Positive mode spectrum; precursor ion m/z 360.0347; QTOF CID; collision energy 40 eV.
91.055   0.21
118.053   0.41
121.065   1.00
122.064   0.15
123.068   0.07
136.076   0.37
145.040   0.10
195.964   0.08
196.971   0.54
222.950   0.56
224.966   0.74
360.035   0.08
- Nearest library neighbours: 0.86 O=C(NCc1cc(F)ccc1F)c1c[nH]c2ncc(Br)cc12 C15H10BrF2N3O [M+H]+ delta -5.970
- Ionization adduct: [M+H]+
- Neutral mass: 359.0269
- Which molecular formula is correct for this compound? C16H14BrN3O2
- Tentative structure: COc1cccc(CNC(=O)c2c[nH]c3ncc(Br)cc23)c1
- Record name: 5-bromo-N-[(3-methoxyphenyl)methyl]-1H-pyrrolo[2,3-b]pyridine-3-carboxamide
